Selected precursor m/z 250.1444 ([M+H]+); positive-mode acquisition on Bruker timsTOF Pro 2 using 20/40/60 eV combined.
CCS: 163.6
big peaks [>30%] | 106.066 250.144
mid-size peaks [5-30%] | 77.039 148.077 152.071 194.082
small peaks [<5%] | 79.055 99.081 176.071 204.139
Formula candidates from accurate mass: C11H20FNO4 (-2.1 ppm), C14H19NO3 (+2.5 ppm), C12H16FN5 (-7.4 ppm); 8 CHNOPSFCl formulas within 10 ppm. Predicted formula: C14H19NO3. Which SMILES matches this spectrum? CC(C)(C)CC(=O)Nc1ccc(CC(=O)O)cc1. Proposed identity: 2-[4-(3,3-dimethylbutanamido)phenyl]acetic acid.
